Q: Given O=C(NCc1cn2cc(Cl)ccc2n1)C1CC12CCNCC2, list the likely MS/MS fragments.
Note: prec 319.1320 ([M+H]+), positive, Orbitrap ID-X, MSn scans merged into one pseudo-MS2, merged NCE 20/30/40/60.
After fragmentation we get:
abundant (above 30% of base peak): 319.1318; 182.0480; 165.0214; 139.0057 | less abundant (5-30%): 290.1056; 180.9841; 138.0913; 130.0053; 111.9948; 109.0647; 81.0697; 79.0540; 76.0181 | low abundance (below 5%): 301.1213; 194.0479; 110.0963; 68.0493; 42.0337
